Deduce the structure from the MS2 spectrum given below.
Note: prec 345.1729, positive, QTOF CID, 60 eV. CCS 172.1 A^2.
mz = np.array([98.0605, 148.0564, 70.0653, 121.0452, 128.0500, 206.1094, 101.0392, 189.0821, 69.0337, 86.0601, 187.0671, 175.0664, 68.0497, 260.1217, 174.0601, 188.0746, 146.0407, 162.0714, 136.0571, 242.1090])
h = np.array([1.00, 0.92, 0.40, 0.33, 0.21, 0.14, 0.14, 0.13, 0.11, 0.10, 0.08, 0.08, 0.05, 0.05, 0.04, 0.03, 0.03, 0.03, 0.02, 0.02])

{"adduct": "[M+H]+", "formula": "C18H21FN4O2", "smiles": "Cc1nccn1-c1ccc(F)cc1CNC(=O)CCN1CCCC1=O"}
